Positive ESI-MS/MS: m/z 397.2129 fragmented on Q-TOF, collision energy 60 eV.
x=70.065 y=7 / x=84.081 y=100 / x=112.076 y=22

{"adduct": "[M+H]+", "neutral_mass": "396.2049", "candidate_formulas": "C23H28N2O4 (+1.8 ppm), C26H27F3 (-2.2 ppm), C20H35ClF2OS (-2.3 ppm); 76 CHNOPSFCl formulas within 10 ppm", "formula": "C23H28N2O4", "fragments": "112.076 C6H10NO+, 84.081 C5H10N+, 70.065 C4H8N+", "diagnostic_ions": "70.065 = pyrrolinium (proline/pyrrolidine immonium)", "groups": "amide; alcohol; methoxy; secondary amine; benzene ring; pyrrolidine", "smiles": "COc1cc(CNC2c3ccccc3CC2O)ccc1OCC(=O)N1CCCC1"}
